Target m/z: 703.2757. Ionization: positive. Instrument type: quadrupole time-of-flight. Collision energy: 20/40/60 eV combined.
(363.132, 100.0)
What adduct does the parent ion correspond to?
[2M+Na]+
Suggest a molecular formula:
C19H20N2O4
Hydrogen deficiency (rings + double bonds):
11
